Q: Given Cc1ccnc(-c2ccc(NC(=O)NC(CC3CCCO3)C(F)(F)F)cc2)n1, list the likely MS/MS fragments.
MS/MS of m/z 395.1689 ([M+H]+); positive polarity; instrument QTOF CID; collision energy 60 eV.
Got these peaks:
93.0451; 36 C5H5N2+ | 98.0217; 78 C2H3F3N+ | 119.0610; 63 | 128.0501; 26 | 129.0462; 52 | 145.0403; 234 | 169.0759; 64 C11H9N2+ | 184.0875; 75 | 186.1032; 186 | 212.0825; 999
